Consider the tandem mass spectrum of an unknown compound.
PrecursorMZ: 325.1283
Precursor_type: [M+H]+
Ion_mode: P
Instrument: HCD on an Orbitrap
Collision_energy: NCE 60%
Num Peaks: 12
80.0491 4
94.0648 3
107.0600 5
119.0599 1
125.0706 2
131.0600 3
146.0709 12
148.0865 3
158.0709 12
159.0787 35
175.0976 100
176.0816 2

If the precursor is [M+H]+, then M = 325.1283 - 1.0073 = 324.1210 Da.
Elemental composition C17H16N4O3 (-3.8 ppm, RDBE 12), picked from 27 formulas within 5 ppm.
The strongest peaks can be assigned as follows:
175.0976 C9H11N4+, loss of C8H6O3
159.0787 C9H9N3+, loss of C8H8NO3
158.0709 C9H8N3+, loss of C8H9NO3
146.0709 C8H8N3+, loss of C9H9NO3
107.0600 C6H7N2+, loss of C11H10N2O3
80.0491 C5H6N+, loss of C12H11N3O3
Matched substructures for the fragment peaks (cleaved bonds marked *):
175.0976 *NCc1ccc(-n2ccnc2)nc1
159.0787 *Cc1ccc(-n2ccnc2)nc1
158.0709 *Cc1ccc(-n2ccnc2)nc1
146.0709 *c1ccc(-n2ccnc2)nc1
Solution: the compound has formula C17H16N4O3 and SMILES c1(C(=O)NCc2ccc(-n3ccnc3)nc2)cc(OC)ccc1O.
